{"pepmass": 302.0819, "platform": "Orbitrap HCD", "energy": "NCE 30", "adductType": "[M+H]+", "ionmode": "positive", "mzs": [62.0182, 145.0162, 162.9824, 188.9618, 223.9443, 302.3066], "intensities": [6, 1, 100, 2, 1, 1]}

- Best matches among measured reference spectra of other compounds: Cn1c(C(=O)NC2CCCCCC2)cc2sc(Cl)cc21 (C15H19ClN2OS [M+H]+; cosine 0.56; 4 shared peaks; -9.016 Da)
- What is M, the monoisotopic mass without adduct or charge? 301.0749
- Candidate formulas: C13H17Cl2N3O (-0.8 ppm), C9H9F2N7O3 (+3.8 ppm), C11H15F4NO2S (-4.4 ppm), C7H11F4N7S (+4.5 ppm), C10H18Cl2FN3O2 (-4.6 ppm); 25 CHNOPSFCl formulas within 5 ppm
- What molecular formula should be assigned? C13H17Cl2N3O
- Label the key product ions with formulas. 162.9824 C5H5Cl2N2+
- SMILES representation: O=C(Nc1cc(Cl)nc(Cl)c1)NC1CCCCCC1
